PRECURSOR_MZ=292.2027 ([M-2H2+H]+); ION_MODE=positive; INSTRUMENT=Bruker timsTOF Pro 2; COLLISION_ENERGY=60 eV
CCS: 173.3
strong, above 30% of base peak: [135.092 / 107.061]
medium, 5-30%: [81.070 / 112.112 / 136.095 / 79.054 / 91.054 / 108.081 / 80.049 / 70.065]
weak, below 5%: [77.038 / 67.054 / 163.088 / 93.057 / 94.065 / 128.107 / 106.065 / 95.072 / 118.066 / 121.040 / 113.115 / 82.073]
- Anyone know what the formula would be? C16H29N3O2
- Top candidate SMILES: CC(CN1CCOCC1)NC(=O)N1CCCC1C1CCC1
